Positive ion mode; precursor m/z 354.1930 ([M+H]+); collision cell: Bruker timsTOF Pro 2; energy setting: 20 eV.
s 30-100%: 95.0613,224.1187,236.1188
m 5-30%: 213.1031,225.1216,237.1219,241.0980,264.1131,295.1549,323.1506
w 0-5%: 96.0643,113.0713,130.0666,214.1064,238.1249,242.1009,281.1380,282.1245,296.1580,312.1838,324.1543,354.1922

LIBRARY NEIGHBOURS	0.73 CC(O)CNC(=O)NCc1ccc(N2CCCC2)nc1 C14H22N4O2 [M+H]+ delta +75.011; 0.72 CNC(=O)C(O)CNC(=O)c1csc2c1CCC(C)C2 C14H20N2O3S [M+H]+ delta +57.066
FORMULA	C19H23N5O2
FRAGMENTS	323.1506 C18H19N4O2+; 295.1549 C17H19N4O+; 241.0980 C14H13N2O2+; 224.1187 C14H14N3+; 95.0613 C5H7N2+
RDBE	11
NAME	2-acetamido-3-(1H-indol-3-yl)-N-methyl-N-[(1-methyl-1H-pyrazol-4-yl)methyl]propanamide
SMILES	CC(=O)NC(Cc1c[nH]c2ccccc12)C(=O)N(C)Cc1cnn(C)c1
